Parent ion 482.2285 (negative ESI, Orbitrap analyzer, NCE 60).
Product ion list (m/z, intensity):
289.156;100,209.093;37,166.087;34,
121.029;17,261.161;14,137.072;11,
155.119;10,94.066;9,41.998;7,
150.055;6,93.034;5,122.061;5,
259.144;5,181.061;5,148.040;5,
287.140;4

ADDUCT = [M-H]-
NEUTRAL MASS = 483.2369
DIAGNOSTIC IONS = 41.998 = cyanate
FORMULA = C26H33N3O6
GROUPS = ester, amide, benzene ring, piperidine
SMILES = O=C(c1[nH]c(C)c(C(=O)OCC)c1C)N1CCC(C(C)C(=O)NCc2ccc3c(c2)OCO3)CC1
